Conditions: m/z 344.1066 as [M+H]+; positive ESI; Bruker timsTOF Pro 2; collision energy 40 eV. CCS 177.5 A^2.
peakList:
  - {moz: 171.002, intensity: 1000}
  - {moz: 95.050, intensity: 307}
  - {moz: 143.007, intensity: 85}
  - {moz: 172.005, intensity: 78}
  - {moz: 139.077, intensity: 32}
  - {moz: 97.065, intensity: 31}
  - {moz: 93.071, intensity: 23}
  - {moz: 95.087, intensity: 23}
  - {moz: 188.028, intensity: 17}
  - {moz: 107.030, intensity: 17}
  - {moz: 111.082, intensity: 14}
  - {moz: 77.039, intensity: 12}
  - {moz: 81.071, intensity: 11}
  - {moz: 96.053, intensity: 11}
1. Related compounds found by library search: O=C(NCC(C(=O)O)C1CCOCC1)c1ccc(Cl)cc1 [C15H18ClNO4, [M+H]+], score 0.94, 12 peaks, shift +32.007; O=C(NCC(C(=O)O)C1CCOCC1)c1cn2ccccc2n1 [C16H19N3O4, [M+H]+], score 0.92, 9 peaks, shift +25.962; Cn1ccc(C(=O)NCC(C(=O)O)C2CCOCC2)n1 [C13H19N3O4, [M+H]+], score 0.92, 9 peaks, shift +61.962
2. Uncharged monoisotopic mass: 343.0987
3. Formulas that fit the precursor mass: C16H19ClFNO4 (+1.9 ppm), C8H17F4N3O7 (-2.7 ppm), C14H19Cl2N5O (+7.7 ppm); 76 CHNOPSFCl formulas within 10 ppm
4. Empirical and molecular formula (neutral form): C16H19ClFNO4
5. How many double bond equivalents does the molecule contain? 7
6. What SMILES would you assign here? C(NC(=O)c1cc(C)c(F)cc1Cl)C(C(=O)O)C1CCOCC1
